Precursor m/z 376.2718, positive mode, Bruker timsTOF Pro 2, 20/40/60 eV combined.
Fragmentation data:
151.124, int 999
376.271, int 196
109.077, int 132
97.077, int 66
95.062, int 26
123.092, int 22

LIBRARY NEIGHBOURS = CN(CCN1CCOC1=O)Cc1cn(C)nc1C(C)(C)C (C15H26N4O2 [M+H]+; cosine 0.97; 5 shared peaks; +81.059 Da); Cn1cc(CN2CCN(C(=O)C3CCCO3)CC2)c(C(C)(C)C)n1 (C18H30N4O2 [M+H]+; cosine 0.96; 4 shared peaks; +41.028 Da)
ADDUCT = [M+H]+
NEUTRAL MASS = 375.2634
FORMULA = C20H33N5O2
PRECURSOR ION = C20H34N5O2+
FRAGMENTS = 151.124 C9H15N2+; 109.077 C6H9N2+; 97.077 C5H9N2+
GROUPS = secondary amine, pyrazole
SMILES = C1(C(NCc2cn(C)nc2C(C)(C)C)c2nc(C(C)C)no2)CCOCC1
NAME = [(3-tert-butyl-1-methyl-1H-pyrazol-4-yl)methyl][(oxan-4-yl)[3-(propan-2-yl)-1,2,4-oxadiazol-5-yl]methyl]amine
